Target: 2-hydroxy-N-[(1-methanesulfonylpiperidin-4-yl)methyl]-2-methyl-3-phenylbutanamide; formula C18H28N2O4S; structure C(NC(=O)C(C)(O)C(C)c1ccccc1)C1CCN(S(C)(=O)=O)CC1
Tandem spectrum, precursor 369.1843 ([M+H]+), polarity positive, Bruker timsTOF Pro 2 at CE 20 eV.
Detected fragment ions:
219.0807 100
133.1018 71
351.1744 30
176.0745 27
369.1847 15
193.1014 14
159.0807 11
91.0550 9
149.0967 5
141.1029 5
131.0862 2
CCS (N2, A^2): 182.9
